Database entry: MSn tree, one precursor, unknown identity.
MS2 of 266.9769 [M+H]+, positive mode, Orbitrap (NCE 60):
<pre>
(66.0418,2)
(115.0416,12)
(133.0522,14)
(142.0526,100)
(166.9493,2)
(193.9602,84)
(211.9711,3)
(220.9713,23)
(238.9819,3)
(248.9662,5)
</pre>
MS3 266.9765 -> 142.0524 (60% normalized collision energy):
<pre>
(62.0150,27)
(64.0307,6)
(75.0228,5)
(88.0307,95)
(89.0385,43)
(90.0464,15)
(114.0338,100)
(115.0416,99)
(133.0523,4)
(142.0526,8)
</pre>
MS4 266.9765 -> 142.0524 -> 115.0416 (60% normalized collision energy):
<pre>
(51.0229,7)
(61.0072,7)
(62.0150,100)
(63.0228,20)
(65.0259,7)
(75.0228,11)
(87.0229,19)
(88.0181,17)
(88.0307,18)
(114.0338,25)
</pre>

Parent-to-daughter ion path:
C10H8BrN2O2+ -(CH2BrO2)-> C9H6N2+ -(CHN)-> C8H5N+
Q: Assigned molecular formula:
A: C10H7BrN2O2
Q: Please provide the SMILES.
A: c1nn(-c2cccc(C(=O)O)c2)cc1Br
